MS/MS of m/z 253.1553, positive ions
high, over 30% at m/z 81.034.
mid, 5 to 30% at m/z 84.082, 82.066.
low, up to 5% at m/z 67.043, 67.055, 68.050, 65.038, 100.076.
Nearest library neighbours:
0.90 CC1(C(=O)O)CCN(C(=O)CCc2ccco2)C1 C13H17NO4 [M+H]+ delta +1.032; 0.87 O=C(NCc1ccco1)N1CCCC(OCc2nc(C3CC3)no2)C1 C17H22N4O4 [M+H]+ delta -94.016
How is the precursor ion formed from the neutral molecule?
[M+H]+
What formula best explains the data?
C13H20N2O3
Exercise: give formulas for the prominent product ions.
84.082 C5H10N+, 82.066 C5H8N+, 81.034 C5H5O+, 67.043 C4H5N+
Sum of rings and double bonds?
5
SMILES:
CCOCC1CCN(C(=O)NCc2ccoc2)C1
Instrument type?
Bruker timsTOF Pro 2
CE:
60 eV
Collision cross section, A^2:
158.7
